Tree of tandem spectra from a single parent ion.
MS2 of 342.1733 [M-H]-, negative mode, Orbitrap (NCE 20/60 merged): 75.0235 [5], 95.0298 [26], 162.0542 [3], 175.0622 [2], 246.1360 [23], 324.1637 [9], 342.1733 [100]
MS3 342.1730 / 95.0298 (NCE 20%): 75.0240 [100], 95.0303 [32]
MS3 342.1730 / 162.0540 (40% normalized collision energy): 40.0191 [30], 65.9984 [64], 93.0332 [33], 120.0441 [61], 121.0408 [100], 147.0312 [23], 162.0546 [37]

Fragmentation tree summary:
C18H21FN5O-, minus C12H17N5O gives C6H4F-
C18H21FN5O-, minus C11H15FN gives C7H6N4O-
Question: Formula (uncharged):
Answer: C18H22FN5O
Question: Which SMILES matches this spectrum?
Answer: Cc1nc(N2CCN(C)CC2)nc(C)c1NC(=O)c1cccc(F)c1
